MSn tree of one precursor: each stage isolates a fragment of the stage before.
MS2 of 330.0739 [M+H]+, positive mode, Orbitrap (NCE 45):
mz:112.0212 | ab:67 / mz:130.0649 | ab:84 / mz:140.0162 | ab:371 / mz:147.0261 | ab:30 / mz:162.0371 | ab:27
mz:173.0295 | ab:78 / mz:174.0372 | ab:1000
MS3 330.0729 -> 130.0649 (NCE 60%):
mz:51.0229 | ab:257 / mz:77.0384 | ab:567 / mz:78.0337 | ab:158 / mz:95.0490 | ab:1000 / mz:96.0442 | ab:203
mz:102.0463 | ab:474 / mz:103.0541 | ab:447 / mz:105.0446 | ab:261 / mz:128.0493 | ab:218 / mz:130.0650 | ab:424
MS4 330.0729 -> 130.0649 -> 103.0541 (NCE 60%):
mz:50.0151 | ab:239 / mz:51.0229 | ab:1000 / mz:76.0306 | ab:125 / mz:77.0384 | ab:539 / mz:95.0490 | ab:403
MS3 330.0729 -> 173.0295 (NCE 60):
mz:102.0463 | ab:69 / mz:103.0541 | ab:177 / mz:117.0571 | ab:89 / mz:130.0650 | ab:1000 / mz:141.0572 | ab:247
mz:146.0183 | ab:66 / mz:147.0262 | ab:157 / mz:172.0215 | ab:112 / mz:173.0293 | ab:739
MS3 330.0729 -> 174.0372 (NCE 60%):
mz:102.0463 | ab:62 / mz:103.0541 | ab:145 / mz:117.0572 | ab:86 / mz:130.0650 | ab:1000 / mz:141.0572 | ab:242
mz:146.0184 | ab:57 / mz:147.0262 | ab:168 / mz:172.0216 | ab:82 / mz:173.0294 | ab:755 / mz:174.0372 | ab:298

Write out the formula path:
C16H16N3OS2+ -(C6H9N2OS)-> C10H7NS+
C16H16N3OS2+ -(C6H8N2OS)-> C10H8NS+
{"formula": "C16H15N3OS2", "smiles": "Cc1nc(C)c(C(=O)NCc2cccnc2-c2cccs2)s1"}
